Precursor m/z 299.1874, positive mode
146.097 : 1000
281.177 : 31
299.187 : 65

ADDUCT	[M+H]+
FORMULA	C17H22N4O
PRECURSOR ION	C17H23N4O+
FRAGMENTS	281.177 C17H21N4+, 146.097 C10H12N+
SMILES	c1cccc(N2CCCC2C(=O)Nc2ccn(C(C)C)n2)c1
INSTRUMENT	Bruker timsTOF Pro 2
COLLISION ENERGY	20 eV
CCS	171.0
